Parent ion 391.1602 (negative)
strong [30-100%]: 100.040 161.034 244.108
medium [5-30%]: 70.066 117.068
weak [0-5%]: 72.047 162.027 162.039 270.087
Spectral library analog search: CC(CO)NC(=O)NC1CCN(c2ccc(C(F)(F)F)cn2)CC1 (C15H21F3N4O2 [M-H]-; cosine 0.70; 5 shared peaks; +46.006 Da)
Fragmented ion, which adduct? [M+HCOO]-
Possible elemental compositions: C15H21F3N4O2 (+1.0 ppm), C14H28F2O5S (-1.6 ppm), C10H22N10O2S (-8.1 ppm); 58 CHNOPSFCl formulas within 10 ppm
Molecular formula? C15H21F3N4O2
Parent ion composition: C16H22F3N4O4-
Annotate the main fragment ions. 244.108 C11H13F3N3-, 161.034 C6H4F3N2-, 117.068 C4H9N2O2-, 100.040 C4H6NO2-, 70.066 C4H8N-
RDB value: 6
Canonical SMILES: CC(O)CNC(=O)NC1CCN(c2ccc(C(F)(F)F)cn2)CC1
Which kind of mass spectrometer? Bruker timsTOF Pro 2
Energy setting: 40 eV
CCS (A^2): 193.9
